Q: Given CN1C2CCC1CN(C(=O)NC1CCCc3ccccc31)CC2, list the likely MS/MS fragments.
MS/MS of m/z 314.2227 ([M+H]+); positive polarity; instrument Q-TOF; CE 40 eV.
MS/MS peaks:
mz_array = { 184.1442, 167.1183, 141.1390, 131.0859, 129.0699, 125.0713, 113.1077, 113.0711, 111.0555, 99.0552, 98.0967, 91.0543 };
intensity_array = { 6, 64, 13, 100, 3, 4, 4, 3, 7, 3, 3, 12 };
ion = ["C9H18N3O+", "C9H15N2O+", "C8H17N2+", "C10H11+", "C10H9+", "C6H9N2O+", "C6H13N2+", "C5H9N2O+", "C5H7N2O+", "C4H7N2O+", "C6H12N+", "C7H7+"]
CCS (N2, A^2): 178.8
